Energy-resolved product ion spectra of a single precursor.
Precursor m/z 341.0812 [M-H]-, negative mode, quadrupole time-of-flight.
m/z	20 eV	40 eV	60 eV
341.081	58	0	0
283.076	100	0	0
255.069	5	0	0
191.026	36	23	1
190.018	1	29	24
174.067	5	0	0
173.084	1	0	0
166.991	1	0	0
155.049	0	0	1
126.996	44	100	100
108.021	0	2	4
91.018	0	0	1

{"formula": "C17H15ClN4O2", "smiles": "c1cnccc1Cn1ccc(NC(=O)COc2ccc(Cl)cc2)n1", "name": "2-(4-chlorophenoxy)-N-{1-[(pyridin-4-yl)methyl]-1H-pyrazol-3-yl}acetamide"}
